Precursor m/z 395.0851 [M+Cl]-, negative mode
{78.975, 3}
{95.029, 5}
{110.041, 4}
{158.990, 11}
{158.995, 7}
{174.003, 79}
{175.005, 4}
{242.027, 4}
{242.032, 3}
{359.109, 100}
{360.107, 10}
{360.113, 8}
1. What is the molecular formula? C15H21FN2O5S
2. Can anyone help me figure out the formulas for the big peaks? 359.109 C15H20FN2O5S-; 174.003 C6H5FNO2S-
3. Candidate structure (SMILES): O=C(CCCNS(=O)(=O)c1ccc(F)cc1)NC1(CO)CCOC1
4. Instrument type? Bruker timsTOF Pro 2
5. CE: 20/40/60 eV combined
6. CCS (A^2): 182.4
